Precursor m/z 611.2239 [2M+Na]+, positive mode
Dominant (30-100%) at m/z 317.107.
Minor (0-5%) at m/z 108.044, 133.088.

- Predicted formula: C15H16F2N2O2
- Which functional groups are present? amide, benzene ring, aryl fluoride
- Any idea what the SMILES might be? CC1(C(N)=O)CN(C(=O)C2CC2c2ccc(F)cc2F)C1
- Instrument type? Bruker timsTOF Pro 2
- Collision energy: stepped 20/40/60 eV
- Collision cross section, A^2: 289.2
